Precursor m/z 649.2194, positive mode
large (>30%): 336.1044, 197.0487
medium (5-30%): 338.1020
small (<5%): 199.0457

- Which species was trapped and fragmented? [2M+Na]+
- Formula: C15H20FNO3S
- Formula, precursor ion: C30H40F2N2NaO6S2+
- Instrument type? Bruker timsTOF Pro 2
- Energy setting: 40 eV
- CCS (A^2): 252.2
